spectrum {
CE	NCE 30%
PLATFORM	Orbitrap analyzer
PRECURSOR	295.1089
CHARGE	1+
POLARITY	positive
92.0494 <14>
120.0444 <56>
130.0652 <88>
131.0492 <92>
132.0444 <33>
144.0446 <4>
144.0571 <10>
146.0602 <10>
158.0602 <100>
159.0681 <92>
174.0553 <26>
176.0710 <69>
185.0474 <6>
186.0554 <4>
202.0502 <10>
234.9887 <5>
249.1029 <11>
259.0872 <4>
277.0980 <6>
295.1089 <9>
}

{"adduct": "[M+H]+", "candidate_formulas": "C10H20ClN4O2P (+1.3 ppm), C16H19ClO3 (-2.2 ppm), C11H19ClF4O2 (+2.2 ppm), C17H14N2O3 (+4.0 ppm), C9H15F5N2O3 (+4.6 ppm); 21 CHNOPSFCl formulas within 5 ppm", "formula": "C17H14N2O3", "precursor_ion": "C17H15N2O3+", "class": "Benzopyrans / 1-benzopyrans", "smiles": "O=C(Nc1ccccc1)C12CC1C(=NO)c1ccccc1O2", "name": "PHCCC"}
